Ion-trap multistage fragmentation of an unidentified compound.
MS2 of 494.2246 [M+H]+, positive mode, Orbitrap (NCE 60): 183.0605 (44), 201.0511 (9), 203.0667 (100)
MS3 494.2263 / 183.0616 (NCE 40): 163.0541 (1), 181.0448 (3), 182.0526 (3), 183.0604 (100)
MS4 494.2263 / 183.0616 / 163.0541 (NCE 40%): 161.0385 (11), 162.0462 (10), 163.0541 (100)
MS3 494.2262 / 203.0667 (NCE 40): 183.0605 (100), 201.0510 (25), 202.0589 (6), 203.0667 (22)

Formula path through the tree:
C28H30F2N3O3+, minus C15H21N3O3 gives C13H9F2+
formula	C28H29F2N3O3
smiles	COC(=O)C(Cc1ccccc1)NC(=O)N1CCN(C(c2ccc(F)cc2)c2ccc(F)cc2)CC1
